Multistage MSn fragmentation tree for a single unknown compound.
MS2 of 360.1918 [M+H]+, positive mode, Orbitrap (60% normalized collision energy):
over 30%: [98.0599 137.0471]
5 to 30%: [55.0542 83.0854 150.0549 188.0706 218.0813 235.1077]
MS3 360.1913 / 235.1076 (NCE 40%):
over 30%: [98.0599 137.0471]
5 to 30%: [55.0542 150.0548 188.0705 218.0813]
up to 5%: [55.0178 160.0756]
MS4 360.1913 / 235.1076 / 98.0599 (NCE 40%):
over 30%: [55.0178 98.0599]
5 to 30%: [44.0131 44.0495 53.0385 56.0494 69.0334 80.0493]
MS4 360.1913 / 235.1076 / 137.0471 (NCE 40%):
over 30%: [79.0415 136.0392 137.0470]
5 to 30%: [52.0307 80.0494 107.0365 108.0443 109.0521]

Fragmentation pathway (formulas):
C19H26N3O4+, minus C7H11NO gives C12H15N2O3+, minus C7H7NO2 gives C5H8NO+
C19H26N3O4+, minus C7H11NO gives C12H15N2O3+, minus C5H8NO gives C7H7NO2+
1. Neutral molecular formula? C19H25N3O4
2. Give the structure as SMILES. O=C(NCC1CC(=O)N(c2ccc3c(c2)OCO3)C1)NC1CCCCC1
